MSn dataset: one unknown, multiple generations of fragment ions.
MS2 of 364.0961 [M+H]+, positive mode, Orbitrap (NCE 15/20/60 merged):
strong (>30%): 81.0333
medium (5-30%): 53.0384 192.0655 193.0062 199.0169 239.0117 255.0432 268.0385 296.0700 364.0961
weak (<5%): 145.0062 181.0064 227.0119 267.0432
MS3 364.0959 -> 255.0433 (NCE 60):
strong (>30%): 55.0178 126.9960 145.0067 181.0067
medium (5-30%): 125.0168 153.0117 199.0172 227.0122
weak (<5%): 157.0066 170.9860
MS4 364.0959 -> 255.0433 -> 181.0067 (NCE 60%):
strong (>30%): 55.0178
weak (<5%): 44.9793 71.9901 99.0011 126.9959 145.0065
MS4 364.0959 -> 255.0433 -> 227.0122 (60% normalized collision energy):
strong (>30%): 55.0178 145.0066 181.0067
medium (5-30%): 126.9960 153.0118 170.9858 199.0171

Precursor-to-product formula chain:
C16H18N3O5S+ -(C6H7NO)-> C10H11N2O4S+ -(C3H6O2)-> C7H5N2O2S+
C16H18N3O5S+ -(C6H7NO)-> C10H11N2O4S+ -(C2H4)-> C8H7N2O4S+
Question: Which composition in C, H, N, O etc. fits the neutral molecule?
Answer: C16H17N3O5S
Question: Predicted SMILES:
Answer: C1C(C(=O)Nc2nc(C(=O)OCC)cs2)CC(=O)N1Cc1ccco1
